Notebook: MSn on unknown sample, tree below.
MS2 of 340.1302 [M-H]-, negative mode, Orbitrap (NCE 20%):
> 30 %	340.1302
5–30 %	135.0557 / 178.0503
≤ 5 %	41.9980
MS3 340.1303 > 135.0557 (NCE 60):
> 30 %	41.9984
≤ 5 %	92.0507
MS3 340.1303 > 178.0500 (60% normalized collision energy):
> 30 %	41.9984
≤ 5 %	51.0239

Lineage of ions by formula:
C18H18N3O4- -(C11H11NO3)-> C7H7N2O-
C18H18N3O4- -(C9H10N2O)-> C9H8NO3-
formula: C18H19N3O4
smiles: Cc1ccc(C(=O)NCCNC(=O)c2ccc3c(c2)OCCO3)cn1
